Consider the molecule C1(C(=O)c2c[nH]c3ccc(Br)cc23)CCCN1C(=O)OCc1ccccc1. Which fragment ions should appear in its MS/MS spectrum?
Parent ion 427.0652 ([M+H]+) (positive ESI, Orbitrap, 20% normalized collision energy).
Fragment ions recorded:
70.0650 100 C4H8N+
91.0541 41 C7H7+
114.0548 9 C5H8NO2+
160.1120 10 C11H14N+
286.0228 8
365.0640 5
383.0748 16 C20H20BrN2O+
